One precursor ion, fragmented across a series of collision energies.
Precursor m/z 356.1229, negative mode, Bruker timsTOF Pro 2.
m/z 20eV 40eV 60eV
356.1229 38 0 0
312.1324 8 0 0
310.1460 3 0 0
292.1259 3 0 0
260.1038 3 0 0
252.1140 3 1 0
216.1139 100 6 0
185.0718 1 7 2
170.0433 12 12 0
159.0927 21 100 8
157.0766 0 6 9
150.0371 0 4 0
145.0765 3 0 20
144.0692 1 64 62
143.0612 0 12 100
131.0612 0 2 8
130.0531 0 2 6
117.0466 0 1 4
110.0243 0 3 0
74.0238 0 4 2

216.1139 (C12H14N3O-) rules the low-energy spectrum, and 143.0612 (C9H7N2-) rules the high-energy one.
adduct: [M-H]-
fragments: 216.1139 C12H14N3O-, 170.0433 C5H7F3NO2-, 159.0927 C10H11N2-, 145.0765 C9H9N2-, 144.0692 C9H8N2-, 143.0612 C9H7N2-
formula: C16H18F3N3O3
smiles: CCc1nc2ccccc2n1CC(=O)N(CCC(F)(F)F)CC(=O)O
